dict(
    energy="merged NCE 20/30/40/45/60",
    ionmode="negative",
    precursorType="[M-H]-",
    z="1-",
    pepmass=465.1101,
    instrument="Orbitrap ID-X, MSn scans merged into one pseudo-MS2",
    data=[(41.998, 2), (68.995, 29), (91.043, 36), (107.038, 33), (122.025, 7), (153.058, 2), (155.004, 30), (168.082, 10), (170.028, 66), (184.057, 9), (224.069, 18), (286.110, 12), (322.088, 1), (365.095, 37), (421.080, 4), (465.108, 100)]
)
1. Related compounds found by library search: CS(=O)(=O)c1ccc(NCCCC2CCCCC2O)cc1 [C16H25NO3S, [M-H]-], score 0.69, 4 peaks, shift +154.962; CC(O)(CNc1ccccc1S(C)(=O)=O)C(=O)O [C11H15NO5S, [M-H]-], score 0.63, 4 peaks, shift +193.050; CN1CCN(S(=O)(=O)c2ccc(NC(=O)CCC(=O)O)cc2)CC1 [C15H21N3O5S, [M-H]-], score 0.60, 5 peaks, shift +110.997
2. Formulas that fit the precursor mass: C22H21F3N2O4S (-0.1 ppm), C16H29ClF2N2O5S2 (-0.2 ppm), C12H17ClF6N10O (-1.2 ppm), C28H19FN2O2S (+4.8 ppm); 193 CHNOPSFCl formulas within 5 ppm
3. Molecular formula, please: C22H21F3N2O4S
4. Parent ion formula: C22H20F3N2O4S-
5. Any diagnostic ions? 41.998 = cyanate
6. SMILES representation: Cc1c(C(=O)Nc2ccc(S(C)(=O)=O)cc2)cn(CCO)c1-c1ccccc1C(F)(F)F
7. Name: Esaxerenone
